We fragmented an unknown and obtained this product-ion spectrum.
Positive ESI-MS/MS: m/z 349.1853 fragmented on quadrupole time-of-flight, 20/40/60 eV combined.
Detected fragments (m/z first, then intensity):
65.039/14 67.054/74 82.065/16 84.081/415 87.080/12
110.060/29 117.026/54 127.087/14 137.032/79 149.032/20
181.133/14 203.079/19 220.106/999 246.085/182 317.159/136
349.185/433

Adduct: [M+H]+
Neutral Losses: CH4O (methanol) to 317.159
Formula: C15H23F3N4O2
Smiles: CCC(COC)NC(=O)N1CCC(n2ccc(C(F)(F)F)n2)CC1
Name: N-(1-methoxybutan-2-yl)-4-[3-(trifluoromethyl)-1H-pyrazol-1-yl]piperidine-1-carboxamide
